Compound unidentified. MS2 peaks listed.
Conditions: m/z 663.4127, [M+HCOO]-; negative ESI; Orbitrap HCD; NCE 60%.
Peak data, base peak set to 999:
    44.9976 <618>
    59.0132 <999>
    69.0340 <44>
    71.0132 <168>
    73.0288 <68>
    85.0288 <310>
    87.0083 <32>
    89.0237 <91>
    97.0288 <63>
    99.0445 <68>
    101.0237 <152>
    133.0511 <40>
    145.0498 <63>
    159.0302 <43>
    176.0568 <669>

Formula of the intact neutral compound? C36H58O8
Which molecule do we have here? Prosapogenin D
Structure, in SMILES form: CC1OC(OC2CCC3(C)C(CCC4(C)C3C=CC3=C5CC(C)(C)CCC5(CO)C(O)CC34C)C2(C)CO)C(O)C(O)C1O
